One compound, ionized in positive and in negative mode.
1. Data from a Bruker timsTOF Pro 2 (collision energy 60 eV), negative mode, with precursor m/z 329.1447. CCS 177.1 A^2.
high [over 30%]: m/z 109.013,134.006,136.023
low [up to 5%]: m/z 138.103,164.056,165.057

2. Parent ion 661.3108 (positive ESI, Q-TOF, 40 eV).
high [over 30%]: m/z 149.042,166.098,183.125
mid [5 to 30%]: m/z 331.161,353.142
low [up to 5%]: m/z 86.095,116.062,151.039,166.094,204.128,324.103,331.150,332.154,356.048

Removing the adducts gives 330.1520 from 329.1447 as [M-H]-; 330.1518 from 661.3108 as [2M+H]+.
Q: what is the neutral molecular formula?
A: C17H22N4OS
Q: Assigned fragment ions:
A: from the [2M+H]+ precursor, 183.125 C8H15N4O+, 166.098 C8H12N3O+, 149.042 C9H9S+
Q: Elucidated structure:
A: Cc1[nH]ncc1CCCNC(=O)NC1CCSc2ccccc21
